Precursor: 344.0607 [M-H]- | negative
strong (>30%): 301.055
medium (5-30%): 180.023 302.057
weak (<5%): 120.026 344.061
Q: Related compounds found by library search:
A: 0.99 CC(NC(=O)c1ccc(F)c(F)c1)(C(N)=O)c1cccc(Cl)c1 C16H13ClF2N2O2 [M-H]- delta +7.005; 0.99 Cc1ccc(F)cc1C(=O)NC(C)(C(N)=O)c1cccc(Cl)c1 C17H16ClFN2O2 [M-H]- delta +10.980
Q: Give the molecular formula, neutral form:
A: C17H13ClFN3O2
Q: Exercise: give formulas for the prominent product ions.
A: 301.055 C16H11ClFN2O-, 120.026 C7H3FN-
Q: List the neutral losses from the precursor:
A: CHNO (isocyanic acid) to 301.055
Q: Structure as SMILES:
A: CC(NC(=O)c1ccc(F)c(C#N)c1)(C(N)=O)c1cccc(Cl)c1
Q: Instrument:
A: Bruker timsTOF Pro 2
Q: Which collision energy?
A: 20 eV
Q: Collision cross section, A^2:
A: 186.8
